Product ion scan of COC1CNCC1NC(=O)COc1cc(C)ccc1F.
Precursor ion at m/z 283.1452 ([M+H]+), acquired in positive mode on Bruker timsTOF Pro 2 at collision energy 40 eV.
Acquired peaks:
peaks = [(68.0498,100,"C4H6N+"),(82.0660,3,"C5H8N+"),(83.0602,3,"C4H7N2+"),(84.0447,4,"C4H6NO+"),(84.0681,2,"C4H8N2+"),(91.0544,9,"C7H7+"),(97.0762,4,"C5H9N2+"),(100.0749,3,"C5H10NO+"),(109.0453,19,"C7H6F+"),(111.0605,12,"C7H8F+"),(121.0651,2,"C8H9O+"),(126.0796,5,"C6H10N2O+"),(139.0559,33,"C8H8FO+")]
Ion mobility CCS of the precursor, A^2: 168.4
